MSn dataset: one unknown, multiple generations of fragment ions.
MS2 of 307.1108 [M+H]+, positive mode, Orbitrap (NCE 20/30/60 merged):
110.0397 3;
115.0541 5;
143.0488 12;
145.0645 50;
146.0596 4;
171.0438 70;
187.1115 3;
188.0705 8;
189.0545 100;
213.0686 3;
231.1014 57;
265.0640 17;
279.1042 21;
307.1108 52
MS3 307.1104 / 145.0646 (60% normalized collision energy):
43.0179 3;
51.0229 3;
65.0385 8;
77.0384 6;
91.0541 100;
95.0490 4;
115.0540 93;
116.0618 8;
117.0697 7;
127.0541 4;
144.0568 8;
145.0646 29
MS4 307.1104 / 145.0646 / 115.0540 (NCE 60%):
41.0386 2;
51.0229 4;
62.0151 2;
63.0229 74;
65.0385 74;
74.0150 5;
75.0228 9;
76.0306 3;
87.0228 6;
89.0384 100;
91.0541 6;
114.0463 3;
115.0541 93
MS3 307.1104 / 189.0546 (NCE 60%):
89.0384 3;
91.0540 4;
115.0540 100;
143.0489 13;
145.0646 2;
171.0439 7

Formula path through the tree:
C15H19N2O3S+, minus C5H10N2O2S gives C10H9O+, minus CH2O gives C9H7+
C15H19N2O3S+, minus C4H10N2S gives C11H9O3+
1. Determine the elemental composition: C15H18N2O3S
2. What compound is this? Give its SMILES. C(C)(C)OC(=O)C1C2NC(=S)NC1(C)Oc1ccccc12
